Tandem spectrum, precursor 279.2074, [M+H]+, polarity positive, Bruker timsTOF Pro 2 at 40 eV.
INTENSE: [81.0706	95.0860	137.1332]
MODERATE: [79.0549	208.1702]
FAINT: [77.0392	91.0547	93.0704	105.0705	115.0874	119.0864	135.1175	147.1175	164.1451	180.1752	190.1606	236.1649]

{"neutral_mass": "278.1994", "precursor_ion": "C16H27N2O2+", "fragments": "208.1702 C13H22NO+, 137.1332 C10H17+, 95.0860 C7H11+, 81.0706 C6H9+, 79.0549 C6H7+", "formula": "C16H26N2O2", "rdbe": "5", "groups": "amide; lactam", "smiles": "CC1C(=O)N(C)CN1C(=O)C1CCC2CCCCC2C1"}
